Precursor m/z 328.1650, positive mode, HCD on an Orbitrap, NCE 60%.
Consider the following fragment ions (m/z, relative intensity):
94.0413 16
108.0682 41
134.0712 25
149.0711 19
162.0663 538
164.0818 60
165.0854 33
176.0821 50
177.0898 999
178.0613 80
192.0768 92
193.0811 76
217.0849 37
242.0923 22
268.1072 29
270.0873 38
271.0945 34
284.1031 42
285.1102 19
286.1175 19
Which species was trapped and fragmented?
[M+H]+
Identify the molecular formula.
C18H21N3O3
Functional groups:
aniline nitrogen; benzene ring; imidazole
Deduced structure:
CCCOc1cccc(Oc2cc3c(cc2N)n(C)c(=O)n3C)c1
